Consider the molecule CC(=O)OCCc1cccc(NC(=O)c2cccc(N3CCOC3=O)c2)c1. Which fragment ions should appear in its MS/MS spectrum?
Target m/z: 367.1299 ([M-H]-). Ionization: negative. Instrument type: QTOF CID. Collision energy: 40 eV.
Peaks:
86.026 406 C3H4NO2-
118.067 267 C8H8N-
132.045 306 C8H6NO-
162.057 999 C9H8NO2-
251.119 889 C16H15N2O-
307.109 666 C18H15N2O3-
325.120 886 C18H17N2O4-
